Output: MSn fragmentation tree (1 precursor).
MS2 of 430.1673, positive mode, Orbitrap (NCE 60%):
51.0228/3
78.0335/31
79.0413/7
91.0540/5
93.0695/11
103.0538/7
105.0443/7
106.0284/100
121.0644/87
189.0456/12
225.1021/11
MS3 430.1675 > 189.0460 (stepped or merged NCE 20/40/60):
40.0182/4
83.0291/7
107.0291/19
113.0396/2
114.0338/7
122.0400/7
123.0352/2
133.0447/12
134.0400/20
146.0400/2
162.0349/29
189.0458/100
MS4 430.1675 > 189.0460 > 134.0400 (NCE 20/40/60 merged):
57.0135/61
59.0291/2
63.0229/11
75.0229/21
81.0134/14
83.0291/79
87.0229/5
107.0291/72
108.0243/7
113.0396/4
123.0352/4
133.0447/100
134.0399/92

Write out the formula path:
C24H21FN5O2+ -(C14H15N3O)-> C10H6FN2O+ -(C2HNO)-> C8H5FN+
{"adduct": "[M+H]+", "formula": "C24H20FN5O2", "smiles": "CC(NC(=O)c1cn[nH]c1-c1ccccc1F)c1ccc(NC(=O)c2ccncc2)cc1"}
